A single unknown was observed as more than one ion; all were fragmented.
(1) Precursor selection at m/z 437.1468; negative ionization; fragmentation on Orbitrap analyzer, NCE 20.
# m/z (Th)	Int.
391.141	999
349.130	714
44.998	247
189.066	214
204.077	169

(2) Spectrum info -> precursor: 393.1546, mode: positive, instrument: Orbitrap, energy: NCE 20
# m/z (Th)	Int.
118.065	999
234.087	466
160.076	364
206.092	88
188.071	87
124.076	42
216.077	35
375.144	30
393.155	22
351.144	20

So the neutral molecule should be 392.1486 from 437.1468 as [M+HCOO]-; 392.1473 from 393.1546 as [M+H]+.
Formula	C21H20N4O4
Fragments	from the [M+HCOO]- precursor, 391.141 C21H19N4O4-; 349.130 C19H17N4O3-; 204.077 C10H10N3O2-
Smiles	COc1ccccc1NC(=O)Cc1noc(C2Cc3ccccc3N2C(C)=O)n1
